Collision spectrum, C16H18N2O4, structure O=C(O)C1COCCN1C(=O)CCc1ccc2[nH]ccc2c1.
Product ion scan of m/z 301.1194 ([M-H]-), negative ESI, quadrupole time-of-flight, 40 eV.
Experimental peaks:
above 30% of base peak: 188.0713, 130.0507. 5-30%: 142.0649, 170.0623. below 5%: 144.0818.
Collision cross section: 178.8
